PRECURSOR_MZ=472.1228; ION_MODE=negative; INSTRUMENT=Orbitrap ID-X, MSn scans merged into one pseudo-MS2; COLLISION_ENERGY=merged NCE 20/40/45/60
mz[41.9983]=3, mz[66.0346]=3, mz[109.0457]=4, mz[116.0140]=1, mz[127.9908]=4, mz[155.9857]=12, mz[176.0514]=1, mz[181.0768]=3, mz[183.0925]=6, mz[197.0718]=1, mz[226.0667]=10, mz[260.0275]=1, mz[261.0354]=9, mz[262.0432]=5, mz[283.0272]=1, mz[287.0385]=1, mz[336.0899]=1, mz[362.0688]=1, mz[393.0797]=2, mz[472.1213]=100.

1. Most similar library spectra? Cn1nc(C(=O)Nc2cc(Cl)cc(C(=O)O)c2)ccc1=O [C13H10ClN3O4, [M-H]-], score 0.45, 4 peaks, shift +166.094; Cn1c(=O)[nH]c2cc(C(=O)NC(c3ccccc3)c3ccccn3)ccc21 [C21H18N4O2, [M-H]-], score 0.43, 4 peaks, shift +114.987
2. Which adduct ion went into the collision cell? [M-H]-
3. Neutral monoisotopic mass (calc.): 473.1306
4. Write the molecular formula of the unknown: C27H21ClFN3O2
5. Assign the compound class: Anilides
6. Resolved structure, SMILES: Cc1ccc(F)cc1C(=O)Nc1ccc(C(=O)N2Cc3cccn3Cc3ccccc32)c(Cl)c1
7. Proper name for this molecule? Lixivaptan
